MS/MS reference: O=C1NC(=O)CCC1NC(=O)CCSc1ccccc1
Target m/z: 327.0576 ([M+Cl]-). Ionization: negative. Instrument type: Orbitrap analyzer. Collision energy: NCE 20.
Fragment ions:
# strong [> 30 %]
109.011 [C6H5S-]; 181.061 [C8H9N2O3-]; 242.986; 291.081 [C14H15N2O3S-]
